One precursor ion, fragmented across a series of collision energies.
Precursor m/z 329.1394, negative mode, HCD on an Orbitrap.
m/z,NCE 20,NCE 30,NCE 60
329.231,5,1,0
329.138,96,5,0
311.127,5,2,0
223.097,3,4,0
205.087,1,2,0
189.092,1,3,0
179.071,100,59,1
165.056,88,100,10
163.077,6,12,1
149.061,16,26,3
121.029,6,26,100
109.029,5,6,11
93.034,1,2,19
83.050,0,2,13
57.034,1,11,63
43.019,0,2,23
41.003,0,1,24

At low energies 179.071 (C10H11O3-) dominates the spectrum; 121.029 (C7H5O2-) does so at high energies.
Q: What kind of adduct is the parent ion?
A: [M-H]-
Q: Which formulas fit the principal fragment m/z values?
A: 179.071 C10H11O3-, 165.056 C9H9O3-, 163.077 C10H11O2-, 149.061 C9H9O2-, 121.029 C7H5O2-, 109.029 C6H5O2-, 93.034 C6H5O-, 83.050 C5H7O-
Q: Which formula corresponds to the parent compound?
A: C19H22O5
Q: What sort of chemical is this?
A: Diarylheptanoids / Linear diarylheptanoids
Q: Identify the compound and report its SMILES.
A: O=C(CCc1ccc(O)cc1)CC(O)CCc1ccc(O)c(O)c1
Q: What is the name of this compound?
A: (5S)-7-(3,4-dihydroxyphenyl)-5-hydroxy-1-(4-hydroxyphenyl)heptan-3-one
